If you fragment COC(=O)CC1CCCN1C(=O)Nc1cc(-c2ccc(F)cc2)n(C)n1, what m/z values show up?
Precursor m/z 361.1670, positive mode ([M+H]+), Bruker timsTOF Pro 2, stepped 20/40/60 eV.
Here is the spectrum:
strong (>30%): 128.0715 [C6H10NO2+] 144.1028 [C7H14NO2+] 218.0735 [C11H9FN3O+] 361.1683 [C18H22FN4O3+]
medium (5-30%): 70.0665 [C4H8N+] 170.0818 [C8H12NO3+] 192.0939 [C10H11FN3+] 329.1421 [C17H18FN4O2+]
